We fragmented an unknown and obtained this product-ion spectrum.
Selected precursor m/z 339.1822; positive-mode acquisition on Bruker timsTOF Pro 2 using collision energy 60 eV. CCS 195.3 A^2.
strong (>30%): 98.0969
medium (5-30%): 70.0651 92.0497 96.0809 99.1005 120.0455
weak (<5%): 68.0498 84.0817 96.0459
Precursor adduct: [M+H]+. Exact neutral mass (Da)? 338.1743. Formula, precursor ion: C19H23N4O2+. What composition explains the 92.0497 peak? C6H6N+. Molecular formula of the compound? C19H22N4O2. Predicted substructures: amide, tertiary amine, benzene ring, pyridine, piperidine. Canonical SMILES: n1ccccc1NC(=O)c1cccc(NC(=O)C2CCCCN2C)c1.
